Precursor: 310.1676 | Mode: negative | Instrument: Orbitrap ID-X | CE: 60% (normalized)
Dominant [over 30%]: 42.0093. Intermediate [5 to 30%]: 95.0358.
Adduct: [M-H]-
Candidate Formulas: C17H21N5O (+0.9 ppm), C14H30FNOS2 (-1.3 ppm), C9H25N7O3S (+2.9 ppm), C15H26N3O2P (-4.5 ppm); 8 CHNOPSFCl formulas within 5 ppm
Formula: C17H21N5O
Fragments: 95.0358 C3H3N4-
Smiles: O=C(N1CCC(c2nn[nH]n2)C1)C1(c2ccccc2)CCCC1
